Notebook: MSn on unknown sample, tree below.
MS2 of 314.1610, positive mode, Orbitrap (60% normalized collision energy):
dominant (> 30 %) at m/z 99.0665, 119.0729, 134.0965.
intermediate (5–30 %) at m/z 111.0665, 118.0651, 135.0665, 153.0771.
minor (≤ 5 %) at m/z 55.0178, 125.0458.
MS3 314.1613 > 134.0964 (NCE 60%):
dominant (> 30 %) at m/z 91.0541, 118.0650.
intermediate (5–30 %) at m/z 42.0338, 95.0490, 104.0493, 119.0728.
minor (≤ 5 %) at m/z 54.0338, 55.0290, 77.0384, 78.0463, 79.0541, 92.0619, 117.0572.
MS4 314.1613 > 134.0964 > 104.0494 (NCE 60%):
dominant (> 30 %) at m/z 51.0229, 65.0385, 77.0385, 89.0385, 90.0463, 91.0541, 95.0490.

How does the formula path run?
C16H20N5O2+ -(C7H8N4O2)-> C9H12N+ -(C2H6)-> C7H6N+
ADDUCT	[M+H]+
FORMULA	C16H19N5O2
SMILES	CCc1ccccc1N1CC(C(=O)Nc2n[nH]c(C)n2)CC1=O
